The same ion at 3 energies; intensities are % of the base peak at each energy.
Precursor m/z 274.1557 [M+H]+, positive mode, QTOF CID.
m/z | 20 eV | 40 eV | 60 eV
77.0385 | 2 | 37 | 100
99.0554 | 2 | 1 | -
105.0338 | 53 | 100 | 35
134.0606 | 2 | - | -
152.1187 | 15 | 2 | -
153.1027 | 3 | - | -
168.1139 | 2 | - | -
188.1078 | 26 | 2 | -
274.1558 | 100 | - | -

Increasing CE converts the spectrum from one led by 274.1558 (C15H20N3O2+) to one led by 77.0385 (C6H5+).
fragments	188.1078 C12H14NO+, 152.1187 C8H14N3+, 105.0338 C7H5O+, 77.0385 C6H5+
formula	C15H19N3O2
smiles	C1CC(N2CCNC2=O)CN(C(=O)c2ccccc2)C1
